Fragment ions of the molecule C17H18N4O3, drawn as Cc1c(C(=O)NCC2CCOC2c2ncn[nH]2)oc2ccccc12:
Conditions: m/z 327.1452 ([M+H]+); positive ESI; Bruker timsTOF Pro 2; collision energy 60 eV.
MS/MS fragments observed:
30-100%	103.0545, 159.0445
5-30%	77.0389, 78.0342, 83.0493, 115.0543, 122.0716, 131.0496
0-5%	82.0401, 95.0609, 96.0197, 120.0559, 124.0877, 134.0718
CCS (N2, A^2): 179.3
